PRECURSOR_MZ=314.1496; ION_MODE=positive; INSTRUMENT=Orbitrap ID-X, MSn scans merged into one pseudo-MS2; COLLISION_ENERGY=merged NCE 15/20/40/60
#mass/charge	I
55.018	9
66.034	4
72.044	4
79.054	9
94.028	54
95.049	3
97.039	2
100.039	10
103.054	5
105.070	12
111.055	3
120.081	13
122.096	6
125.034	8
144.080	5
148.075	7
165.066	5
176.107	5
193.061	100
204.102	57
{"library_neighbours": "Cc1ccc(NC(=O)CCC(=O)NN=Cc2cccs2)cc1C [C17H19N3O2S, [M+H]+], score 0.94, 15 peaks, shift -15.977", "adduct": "[M+H]+", "neutral_mass": "313.1426", "formula": "C17H19N3O3", "fragments": "204.102 C12H14NO2+; 193.061 C9H9N2O3+; 94.028 C5H4NO+", "smiles": "Cc1ccc(NC(=O)CCC(=O)NN=Cc2ccco2)c(C)c1"}
